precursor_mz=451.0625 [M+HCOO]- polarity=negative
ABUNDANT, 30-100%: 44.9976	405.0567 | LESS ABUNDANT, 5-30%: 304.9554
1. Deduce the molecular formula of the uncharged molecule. C17H19BrN4O3
2. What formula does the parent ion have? C18H20BrN4O5-
3. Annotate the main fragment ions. 405.0567 C17H18BrN4O3-
4. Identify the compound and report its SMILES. COc1ccc(Br)c(C(=O)N2CCC(n3cc(NC(C)=O)cn3)C2)c1
5. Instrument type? Orbitrap ID-X
6. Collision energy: NCE 20
